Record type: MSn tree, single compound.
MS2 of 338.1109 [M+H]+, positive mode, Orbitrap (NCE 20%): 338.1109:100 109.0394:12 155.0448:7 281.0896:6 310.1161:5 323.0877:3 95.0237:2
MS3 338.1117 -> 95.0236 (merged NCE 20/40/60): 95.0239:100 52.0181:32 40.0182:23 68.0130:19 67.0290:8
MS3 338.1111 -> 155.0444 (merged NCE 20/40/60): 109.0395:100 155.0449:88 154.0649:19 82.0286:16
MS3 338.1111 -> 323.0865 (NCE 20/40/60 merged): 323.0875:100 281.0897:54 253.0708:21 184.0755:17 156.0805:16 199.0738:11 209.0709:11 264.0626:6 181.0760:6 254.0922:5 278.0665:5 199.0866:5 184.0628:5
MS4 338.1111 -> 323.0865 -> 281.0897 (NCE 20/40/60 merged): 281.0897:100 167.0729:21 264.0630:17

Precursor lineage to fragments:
C16H15F3N3O2+ -(C12H12F3NO)-> C4H3N2O+
C16H15F3N3O2+ -(CH3)-> C15H12F3N3O2+ -(CNO)-> C14H12F3N2O+
From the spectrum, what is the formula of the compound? C16H14F3N3O2. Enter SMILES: COc1nccc(C(=O)N2CCC(C(F)(F)F)c3ccccc32)n1.
